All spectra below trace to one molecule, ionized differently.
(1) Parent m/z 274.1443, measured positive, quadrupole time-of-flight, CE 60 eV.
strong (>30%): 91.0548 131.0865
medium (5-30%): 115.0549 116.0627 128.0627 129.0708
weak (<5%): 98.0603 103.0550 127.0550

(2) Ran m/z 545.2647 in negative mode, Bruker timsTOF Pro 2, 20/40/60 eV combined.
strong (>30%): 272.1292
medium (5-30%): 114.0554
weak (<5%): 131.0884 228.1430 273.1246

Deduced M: 273.1370 from 274.1443 as [M+H]+; 273.1360 from 545.2647 as [2M-H]-.
{"formula": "C16H19NO3", "fragments": "from the [M+H]+ precursor, 131.0865 C10H11+, 129.0708 C10H9+, 116.0627 C9H8+, 115.0549 C9H7+, 91.0548 C7H7+", "smiles": "O=C(O)C1CCN(C(=O)C2CCCc3ccccc32)C1", "name": "1-(1,2,3,4-tetrahydronaphthalene-1-carbonyl)pyrrolidine-3-carboxylic acid"}
